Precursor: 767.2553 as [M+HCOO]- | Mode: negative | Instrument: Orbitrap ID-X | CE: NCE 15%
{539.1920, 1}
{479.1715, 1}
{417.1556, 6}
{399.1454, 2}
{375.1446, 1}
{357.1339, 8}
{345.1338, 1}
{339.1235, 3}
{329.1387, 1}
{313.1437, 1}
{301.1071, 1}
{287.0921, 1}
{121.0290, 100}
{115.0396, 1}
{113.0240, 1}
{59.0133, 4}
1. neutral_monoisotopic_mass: 722.2575
2. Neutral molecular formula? C38H42O14
3. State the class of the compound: Carboxylic acids and derivatives
4. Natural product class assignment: Terpenoids; Diterpenoids
5. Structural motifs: ester, ketone, alcohol, benzene ring, epoxide
6. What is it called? Kansuinine B
7. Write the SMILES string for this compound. C=C1C(OC(=O)c2ccccc2)C(O)C(=O)C(C)(C)C2OC2C(C)C(=O)C2(OC(C)=O)C(C1OC(=O)c1ccccc1)C(OC(C)=O)C(C)(O)C2O
8. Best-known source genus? Euphorbia
